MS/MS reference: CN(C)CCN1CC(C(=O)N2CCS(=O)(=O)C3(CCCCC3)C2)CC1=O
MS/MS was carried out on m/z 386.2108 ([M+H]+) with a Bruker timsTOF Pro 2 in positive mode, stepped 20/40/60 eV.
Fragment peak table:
(82.0659 6)(C5H8N+) (110.0606 34)(C6H8NO+) (312.1274 2)(C15H22NO4S+) (341.1541 71)(C16H25N2O4S+) (386.2127 100)(C18H32N3O4S+)
CCS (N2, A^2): 189.8
